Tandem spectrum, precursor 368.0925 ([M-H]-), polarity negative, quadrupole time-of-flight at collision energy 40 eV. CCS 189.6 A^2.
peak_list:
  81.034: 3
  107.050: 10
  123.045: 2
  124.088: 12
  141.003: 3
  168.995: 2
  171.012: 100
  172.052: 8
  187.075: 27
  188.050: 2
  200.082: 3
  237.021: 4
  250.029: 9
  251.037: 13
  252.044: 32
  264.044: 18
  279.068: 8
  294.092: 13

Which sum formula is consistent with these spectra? C15H19N3O6S. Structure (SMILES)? COc1cc(S(=O)(=O)Nc2ccn(C(C)C)n2)cc(C(=O)O)c1OC.
